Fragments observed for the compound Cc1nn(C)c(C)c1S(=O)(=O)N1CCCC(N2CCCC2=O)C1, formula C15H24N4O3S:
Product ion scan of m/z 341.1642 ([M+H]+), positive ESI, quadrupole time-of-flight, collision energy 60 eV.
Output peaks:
abundant [30-100%] at m/z 82.0650 84.0808 109.0761 138.0917 151.1236 173.0386.
less abundant [5-30%] at m/z 67.0417 68.0497 69.0335 70.0649 80.0495 86.0598 95.0852 110.0963 125.0711 167.1191.
CCS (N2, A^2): 173.2
